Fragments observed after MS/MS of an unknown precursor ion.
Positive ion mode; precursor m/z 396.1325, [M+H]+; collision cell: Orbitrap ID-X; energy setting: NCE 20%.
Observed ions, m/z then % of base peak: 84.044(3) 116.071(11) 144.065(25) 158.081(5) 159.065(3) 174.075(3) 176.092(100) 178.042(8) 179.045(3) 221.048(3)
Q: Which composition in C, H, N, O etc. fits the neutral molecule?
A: C18H22ClN3O5
Q: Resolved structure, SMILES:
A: COC(=O)CCC(NC(=O)NCCc1c[nH]c2ccc(Cl)cc12)C(=O)OC
